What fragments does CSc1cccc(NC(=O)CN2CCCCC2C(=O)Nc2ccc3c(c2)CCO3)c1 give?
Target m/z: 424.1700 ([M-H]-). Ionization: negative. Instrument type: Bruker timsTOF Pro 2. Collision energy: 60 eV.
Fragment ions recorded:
peak_list = [(96.005, 9), (123.015, 100, "C6H5NS-"), (134.061, 7, "C8H8NO-"), (138.039, 27, "C7H8NS-"), (150.001, 9, "C7H4NOS-")]
